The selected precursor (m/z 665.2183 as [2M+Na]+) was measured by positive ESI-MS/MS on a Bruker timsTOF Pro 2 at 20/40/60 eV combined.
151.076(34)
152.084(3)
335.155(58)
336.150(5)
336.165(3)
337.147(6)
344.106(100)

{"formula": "C15H19N3O3S", "groups": "tertiary amine, nitrile, sulfonamide, benzene ring, morpholine, pyrrolidine", "smiles": "Cc1cccc(S(=O)(=O)N2CC3OCCN(C)C3C2)c1C#N"}
